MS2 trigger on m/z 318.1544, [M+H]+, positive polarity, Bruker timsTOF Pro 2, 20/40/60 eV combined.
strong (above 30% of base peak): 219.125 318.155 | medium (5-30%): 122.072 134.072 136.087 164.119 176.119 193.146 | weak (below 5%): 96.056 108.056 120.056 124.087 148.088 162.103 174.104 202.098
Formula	C13H18F3N5O
Precursor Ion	C13H19F3N5O+
Smiles	O=C(NCC(F)(F)F)N1CCCC(c2nncn2C2CC2)C1
